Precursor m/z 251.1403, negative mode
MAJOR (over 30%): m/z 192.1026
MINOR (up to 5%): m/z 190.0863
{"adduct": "[M-H]-", "candidate_formulas": "C13H20N2O3 (+0.7 ppm), C11H22F2N2S (+1.6 ppm), C8H21ClN6O (+4.1 ppm), C13H23ClF2 (+7.7 ppm); 9 CHNOPSFCl formulas within 10 ppm", "formula": "C13H20N2O3", "smiles": "NC(=O)CC1(O)CCCN(C(=O)C2CC=CC2)C1", "instrument": "Bruker timsTOF Pro 2", "collision_energy": "20/40/60 eV combined", "ccs": "168.0"}
